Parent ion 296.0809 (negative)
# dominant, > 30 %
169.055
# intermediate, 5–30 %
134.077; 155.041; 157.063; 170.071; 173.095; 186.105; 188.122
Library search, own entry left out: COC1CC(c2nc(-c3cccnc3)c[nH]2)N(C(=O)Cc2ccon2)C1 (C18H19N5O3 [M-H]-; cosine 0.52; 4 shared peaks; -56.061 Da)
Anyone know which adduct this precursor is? [M-H]-
What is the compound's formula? C13H16ClN3O3
Label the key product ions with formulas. 186.105 C11H12N3-
The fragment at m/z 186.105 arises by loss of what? C2H3ClO3
Give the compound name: 2-{1-[5-chloro-2-(propan-2-yl)pyrimidin-4-yl]-N-cyclopropylformamido}acetic acid
Connectivity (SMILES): CC(C)c1ncc(Cl)c(C(=O)N(CC(=O)O)C2CC2)n1
MS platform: Bruker timsTOF Pro 2
CE: 40 eV
CCS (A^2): 168.4
